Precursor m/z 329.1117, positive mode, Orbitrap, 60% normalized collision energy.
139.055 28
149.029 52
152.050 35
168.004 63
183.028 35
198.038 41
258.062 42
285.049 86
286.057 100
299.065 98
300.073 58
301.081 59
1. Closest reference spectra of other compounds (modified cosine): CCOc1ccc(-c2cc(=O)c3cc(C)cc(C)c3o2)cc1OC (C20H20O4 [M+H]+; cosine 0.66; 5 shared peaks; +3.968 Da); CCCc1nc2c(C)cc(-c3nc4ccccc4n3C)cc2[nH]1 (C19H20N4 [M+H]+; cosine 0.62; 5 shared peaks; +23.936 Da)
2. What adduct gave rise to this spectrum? [M+H]+
3. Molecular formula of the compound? C18H17FN2OS
4. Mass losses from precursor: C2H4 (ethylene) to 301.081
5. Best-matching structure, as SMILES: c1cccc(N=c2scc(-c3ccc(OC)c(F)c3)n2CC)c1
